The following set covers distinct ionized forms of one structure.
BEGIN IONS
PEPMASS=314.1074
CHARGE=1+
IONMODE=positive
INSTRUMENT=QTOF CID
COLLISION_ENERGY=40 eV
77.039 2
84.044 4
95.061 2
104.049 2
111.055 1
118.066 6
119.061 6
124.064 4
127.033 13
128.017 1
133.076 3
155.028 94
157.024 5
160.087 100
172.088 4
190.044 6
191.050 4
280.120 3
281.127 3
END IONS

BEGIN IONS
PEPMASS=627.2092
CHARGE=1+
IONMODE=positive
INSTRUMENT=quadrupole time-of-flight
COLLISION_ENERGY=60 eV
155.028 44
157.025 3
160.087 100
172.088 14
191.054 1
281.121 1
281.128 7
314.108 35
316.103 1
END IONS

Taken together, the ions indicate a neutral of 313.1001 from 314.1074 as [M+H]+, 313.1010 from 627.2092 as [2M+H]+.
- Proposed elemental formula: C15H15N5OS
- Which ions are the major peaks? from the [M+H]+ precursor, 190.044 C9H8N3S+; 160.087 C9H10N3+; 155.028 C6H7N2OS+; 127.033 C5H7N2S+
- Output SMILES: Cc1cc(O)nc(CSc2nnc(-c3ccccc3)n2C)n1
